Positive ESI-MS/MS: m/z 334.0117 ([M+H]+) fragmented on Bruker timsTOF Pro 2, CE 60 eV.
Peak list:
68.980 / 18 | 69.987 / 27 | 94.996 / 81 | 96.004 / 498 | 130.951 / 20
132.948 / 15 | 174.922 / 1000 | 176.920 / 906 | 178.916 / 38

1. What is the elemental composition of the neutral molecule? C12H16BrNO3S
2. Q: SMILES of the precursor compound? COC(=O)CC1CN(Cc2sccc2Br)CCO1
